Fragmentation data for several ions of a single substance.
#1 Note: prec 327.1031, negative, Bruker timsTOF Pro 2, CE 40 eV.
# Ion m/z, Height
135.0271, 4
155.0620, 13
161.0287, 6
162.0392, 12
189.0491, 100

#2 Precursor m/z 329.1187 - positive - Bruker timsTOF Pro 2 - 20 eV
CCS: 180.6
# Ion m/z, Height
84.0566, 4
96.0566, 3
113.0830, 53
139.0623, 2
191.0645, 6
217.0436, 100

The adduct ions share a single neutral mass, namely 328.1104 from 327.1031 as [M-H]-, 328.1114 from 329.1187 as [M+H]+.
- Formula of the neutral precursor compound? C15H16N6OS
- Main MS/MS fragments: from the [M-H]- precursor, 189.0491 C10H9N2S-, 162.0392 C9H8NS-
- Can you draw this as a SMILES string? Cc1ccccc1-c1cnc(NC(=O)NCc2ncnn2C)s1
